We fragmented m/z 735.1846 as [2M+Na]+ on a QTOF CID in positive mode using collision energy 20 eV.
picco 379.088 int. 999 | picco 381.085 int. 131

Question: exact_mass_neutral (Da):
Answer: 356.0977
Question: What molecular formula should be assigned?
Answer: C14H20N4O3S2
